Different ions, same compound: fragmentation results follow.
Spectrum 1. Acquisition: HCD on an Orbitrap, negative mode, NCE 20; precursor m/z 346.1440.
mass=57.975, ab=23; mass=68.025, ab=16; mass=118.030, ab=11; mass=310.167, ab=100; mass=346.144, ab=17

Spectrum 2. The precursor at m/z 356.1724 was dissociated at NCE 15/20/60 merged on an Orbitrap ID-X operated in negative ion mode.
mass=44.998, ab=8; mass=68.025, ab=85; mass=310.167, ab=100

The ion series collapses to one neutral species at 311.1746 from 346.1440 as [M+Cl]-, 311.1742 from 356.1724 as [M+HCOO]-.
Formula: C17H21N5O
Fragments: from the [M+HCOO]- precursor, 310.167 C17H20N5O-, 68.025 C2H2N3-
Smiles: CC(C)C(Cn1ccnn1)NC(=O)Cn1ccc2ccccc21
